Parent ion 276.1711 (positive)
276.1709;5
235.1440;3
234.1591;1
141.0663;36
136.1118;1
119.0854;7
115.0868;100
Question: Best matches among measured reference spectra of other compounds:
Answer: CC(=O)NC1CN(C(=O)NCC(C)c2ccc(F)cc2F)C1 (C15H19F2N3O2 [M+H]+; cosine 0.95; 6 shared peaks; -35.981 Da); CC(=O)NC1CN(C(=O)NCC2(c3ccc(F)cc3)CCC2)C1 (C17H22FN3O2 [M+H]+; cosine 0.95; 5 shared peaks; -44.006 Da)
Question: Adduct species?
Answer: [M+H]+
Question: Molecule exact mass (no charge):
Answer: 275.1634
Question: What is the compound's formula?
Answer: C15H21N3O2
Question: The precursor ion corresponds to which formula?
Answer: C15H22N3O2+
Question: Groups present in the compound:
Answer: amide, urea, benzene ring
Question: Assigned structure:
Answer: CC(=O)NC1CN(C(=O)NCCc2ccc(C)cc2)C1
Question: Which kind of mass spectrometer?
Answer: Bruker timsTOF Pro 2
Question: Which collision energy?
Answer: 20 eV
Question: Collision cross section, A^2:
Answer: 162.6
